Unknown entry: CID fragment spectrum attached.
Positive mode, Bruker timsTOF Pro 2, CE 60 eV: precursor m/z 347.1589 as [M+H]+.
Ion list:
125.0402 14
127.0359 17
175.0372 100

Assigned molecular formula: C16H21F3N2O3. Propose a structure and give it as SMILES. CC(=O)NCCC(=O)NCc1ccc(OC(C)C)cc1C(F)(F)F. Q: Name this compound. 3-acetamido-N-{[4-(propan-2-yloxy)-2-(trifluoromethyl)phenyl]methyl}propanamide.
